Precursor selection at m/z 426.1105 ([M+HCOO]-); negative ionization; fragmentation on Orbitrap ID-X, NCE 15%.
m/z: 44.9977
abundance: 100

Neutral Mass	381.1123
Formula	C17H21Cl2N5O
Smiles	O=C(NCc1cn(CCc2cc(Cl)ccc2Cl)nn1)C1CCNCC1
Name	N-({1-[2-(2,5-dichlorophenyl)ethyl]-1H-1,2,3-triazol-4-yl}methyl)piperidine-4-carboxamide
